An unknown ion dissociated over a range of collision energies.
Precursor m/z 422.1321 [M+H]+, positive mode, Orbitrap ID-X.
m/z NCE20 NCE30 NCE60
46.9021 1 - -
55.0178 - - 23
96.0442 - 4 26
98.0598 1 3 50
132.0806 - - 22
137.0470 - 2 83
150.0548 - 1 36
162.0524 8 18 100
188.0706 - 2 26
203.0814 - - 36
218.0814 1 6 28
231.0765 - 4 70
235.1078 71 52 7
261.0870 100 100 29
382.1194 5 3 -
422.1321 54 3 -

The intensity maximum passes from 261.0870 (C13H13N2O4+) at low energy to 162.0524 (C7H7F3N+) at high energy.
Question: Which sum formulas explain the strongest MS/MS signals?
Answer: 261.0870 C13H13N2O4+; 235.1078 C12H15N2O3+; 231.0765 C12H11N2O3+; 218.0814 C12H12NO3+; 203.0814 C11H11N2O2+; 188.0706 C11H10NO2+; 162.0524 C7H7F3N+; 150.0548 C8H8NO2+
Question: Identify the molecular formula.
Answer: C20H18F3N3O4
Question: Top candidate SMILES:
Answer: O=C(NCC1CC(=O)N(c2ccc3c(c2)OCO3)C1)Nc1cccc(C(F)(F)F)c1
